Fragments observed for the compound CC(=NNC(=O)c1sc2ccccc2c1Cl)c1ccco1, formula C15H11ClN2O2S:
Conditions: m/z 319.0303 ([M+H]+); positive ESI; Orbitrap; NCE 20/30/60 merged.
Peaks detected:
	42.0337, 2% "C2H4N+"
	53.0383, 18%
	67.0539, 2%
	80.0490, 8% "C5H6N+"
	81.0330, 6%
	96.0439, 2% "C5H6NO+"
	108.0440, 100% "C6H6NO+"
	151.0499, 20% "C7H7N2O2+"
	154.9713, 3%
	166.9715, 6% "C8H4ClS+"
	180.9839, 3%
	181.9824, 3% "C8H5ClNS+"
	194.9664, 20% "C9H4ClOS+"
	251.0038, 4% "C11H8ClN2OS+"
	319.0300, 60% "C15H12ClN2O2S+"
